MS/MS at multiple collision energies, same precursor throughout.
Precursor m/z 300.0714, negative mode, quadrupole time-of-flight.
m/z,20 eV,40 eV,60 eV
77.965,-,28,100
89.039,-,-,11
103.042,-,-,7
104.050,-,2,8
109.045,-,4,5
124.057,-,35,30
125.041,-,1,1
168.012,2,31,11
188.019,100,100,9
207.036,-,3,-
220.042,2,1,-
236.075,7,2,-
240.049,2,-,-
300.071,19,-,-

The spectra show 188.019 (C7H7FNO2S-) as the strongest signal at low energy, with 77.965 (NO2S-) taking its place at high energy.
Adduct: [M-H]-
Fragments: 188.019 C7H7FNO2S-, 168.012 C7H6NO2S-, 89.039 C7H5-, 77.965 NO2S-
Formula: C13H16FNO4S
Smiles: Cc1ccc(F)c(S(=O)(=O)NC2(CC(=O)O)CCC2)c1
